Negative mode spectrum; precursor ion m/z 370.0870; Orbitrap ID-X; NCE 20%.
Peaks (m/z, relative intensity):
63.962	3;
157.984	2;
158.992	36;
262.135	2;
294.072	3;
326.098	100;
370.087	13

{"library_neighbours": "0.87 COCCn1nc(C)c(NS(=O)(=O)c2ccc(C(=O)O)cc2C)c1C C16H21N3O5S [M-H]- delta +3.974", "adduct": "[M-H]-", "formula": "C15H18FN3O5S", "smiles": "COCCn1nc(C)c(NS(=O)(=O)c2ccc(C(=O)O)c(F)c2)c1C"}
